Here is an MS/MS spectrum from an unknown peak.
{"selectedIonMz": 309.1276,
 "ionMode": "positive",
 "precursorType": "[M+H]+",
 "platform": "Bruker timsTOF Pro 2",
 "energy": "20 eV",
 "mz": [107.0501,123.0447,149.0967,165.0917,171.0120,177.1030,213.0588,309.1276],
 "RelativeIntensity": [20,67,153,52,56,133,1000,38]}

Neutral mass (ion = [M+H]+): 309.1276 - 1.0073 = 308.1203 Da.
Formula: C15H20N2O3S, +2.8 ppm, RDBE 7 (one of 41 candidates at 10 ppm).
Fragment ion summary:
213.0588 C10H13O3S+, loss of C5H8N2
171.0120 C7H7O3S+, loss of C8H14N2
149.0967 C10H13O+, loss of C5H8N2O2S
Substructures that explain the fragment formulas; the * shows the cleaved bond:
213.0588 *S(=O)(=O)c1ccc(OCCC)c(C)c1
171.0120 *Oc1ccc(S(*)(=O)=O)cc1C
149.0967 *c1ccc(OCCC)c(C)c1
The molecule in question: 3,5-dimethyl-1-(3-methyl-4-propoxybenzenesulfonyl)-1H-pyrazole (C15H20N2O3S), SMILES CCCOc1ccc(S(=O)(=O)n2nc(C)cc2C)cc1C.
